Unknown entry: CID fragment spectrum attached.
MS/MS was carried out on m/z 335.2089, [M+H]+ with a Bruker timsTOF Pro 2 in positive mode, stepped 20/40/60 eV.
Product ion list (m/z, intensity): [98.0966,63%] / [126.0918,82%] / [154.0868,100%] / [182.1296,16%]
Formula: C17H26N4O3
Smiles: CCc1nc(C2CCCN(C(=O)CN3CCCCCC3=O)C2)no1
